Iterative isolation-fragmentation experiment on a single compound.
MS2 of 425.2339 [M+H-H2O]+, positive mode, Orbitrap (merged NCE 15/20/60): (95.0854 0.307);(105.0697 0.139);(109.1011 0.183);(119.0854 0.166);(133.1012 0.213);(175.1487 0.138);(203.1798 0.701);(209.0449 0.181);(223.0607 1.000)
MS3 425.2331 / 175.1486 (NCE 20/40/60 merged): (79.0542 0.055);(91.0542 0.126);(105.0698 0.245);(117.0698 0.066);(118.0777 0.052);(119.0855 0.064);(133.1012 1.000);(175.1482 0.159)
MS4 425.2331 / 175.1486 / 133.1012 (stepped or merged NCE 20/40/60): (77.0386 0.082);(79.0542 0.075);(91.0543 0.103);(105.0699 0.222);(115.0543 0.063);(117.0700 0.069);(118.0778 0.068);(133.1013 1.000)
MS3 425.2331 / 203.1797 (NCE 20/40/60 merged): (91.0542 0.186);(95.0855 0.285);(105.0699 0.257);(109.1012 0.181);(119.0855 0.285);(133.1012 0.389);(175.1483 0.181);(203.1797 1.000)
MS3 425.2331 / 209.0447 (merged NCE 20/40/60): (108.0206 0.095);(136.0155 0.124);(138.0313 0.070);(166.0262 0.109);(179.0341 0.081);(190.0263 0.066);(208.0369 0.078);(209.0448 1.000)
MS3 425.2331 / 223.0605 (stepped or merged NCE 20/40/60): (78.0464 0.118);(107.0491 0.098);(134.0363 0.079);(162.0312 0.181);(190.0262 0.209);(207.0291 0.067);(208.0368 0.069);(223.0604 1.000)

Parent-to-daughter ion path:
C26H33O5+, minus C13H14O5 gives C13H19+, minus C3H6 gives C10H13+
C26H33O5+, minus C11H10O5 gives C15H23+
C26H33O5+, minus C16H24 gives C10H9O5+
C26H33O5+, minus C15H22 gives C11H11O5+
FORMULA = C26H34O6
SMILES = COc1cc2ccc(=O)oc2c(OC)c1OCC1C(C)=CCC2C(C)(C)C(O)CCC12C
